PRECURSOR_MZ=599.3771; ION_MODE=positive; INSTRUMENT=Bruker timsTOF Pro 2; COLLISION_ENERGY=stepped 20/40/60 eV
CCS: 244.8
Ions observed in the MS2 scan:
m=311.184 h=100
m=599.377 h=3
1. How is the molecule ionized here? [2M+Na]+
2. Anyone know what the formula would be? C16H24N4O
3. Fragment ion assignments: 311.184 C16H24N4NaO+
